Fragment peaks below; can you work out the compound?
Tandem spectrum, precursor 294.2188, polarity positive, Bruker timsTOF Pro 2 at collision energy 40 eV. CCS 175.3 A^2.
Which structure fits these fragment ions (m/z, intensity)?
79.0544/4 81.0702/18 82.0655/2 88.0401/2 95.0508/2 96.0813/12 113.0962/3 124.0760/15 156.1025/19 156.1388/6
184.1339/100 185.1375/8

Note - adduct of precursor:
[M+H]+
Give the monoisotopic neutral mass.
293.2103
Composition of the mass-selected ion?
C16H28N3O2+
Base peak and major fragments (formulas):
184.1339 C10H18NO2+, 156.1388 C9H18NO+, 156.1025 C8H14NO2+, 124.0760 C7H10NO+, 96.0813 C6H10N+, 81.0702 C6H9+, 79.0544 C6H7+
m/z 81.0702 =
C6H9+
What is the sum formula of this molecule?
C16H27N3O2
In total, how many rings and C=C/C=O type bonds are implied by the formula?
5
Suggested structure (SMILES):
COCC1CCN(C(=O)CCn2ccnc2C(C)C)CC1
Known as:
1-[4-(methoxymethyl)piperidin-1-yl]-3-[2-(propan-2-yl)-1H-imidazol-1-yl]propan-1-one
